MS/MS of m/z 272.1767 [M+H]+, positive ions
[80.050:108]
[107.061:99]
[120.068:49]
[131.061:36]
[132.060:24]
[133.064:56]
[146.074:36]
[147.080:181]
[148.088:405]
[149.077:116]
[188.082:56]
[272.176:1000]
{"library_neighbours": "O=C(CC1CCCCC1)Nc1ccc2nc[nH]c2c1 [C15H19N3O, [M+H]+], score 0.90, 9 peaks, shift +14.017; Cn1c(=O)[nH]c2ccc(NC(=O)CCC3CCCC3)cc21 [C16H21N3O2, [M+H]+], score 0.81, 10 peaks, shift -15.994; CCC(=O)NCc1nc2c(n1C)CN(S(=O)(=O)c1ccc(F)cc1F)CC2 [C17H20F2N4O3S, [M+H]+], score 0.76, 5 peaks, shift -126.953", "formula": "C16H21N3O", "precursor_ion": "C16H22N3O+", "smiles": "Cc1nc2cc(NC(=O)CCC3CCCC3)ccc2[nH]1", "name": "3-cyclopentyl-N-(2-methyl-1H-1,3-benzodiazol-5-yl)propanamide", "instrument": "Bruker timsTOF Pro 2", "collision_energy": "stepped 20/40/60 eV", "ccs": "178.3"}
